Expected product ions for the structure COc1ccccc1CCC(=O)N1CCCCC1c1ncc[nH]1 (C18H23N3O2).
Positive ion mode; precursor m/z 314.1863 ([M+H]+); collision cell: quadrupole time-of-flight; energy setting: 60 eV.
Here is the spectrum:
strong (>30%): 69.046 [C3H5N2+] 84.082 [C5H10N+] 91.055 [C7H7+]
medium (5-30%): 81.046 [C4H5N2+] 105.070 [C8H9+] 107.061 [C6H7N2+] 121.067 [C8H9O+] 135.092 [C8H11N2+]
Ion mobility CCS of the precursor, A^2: 169.0
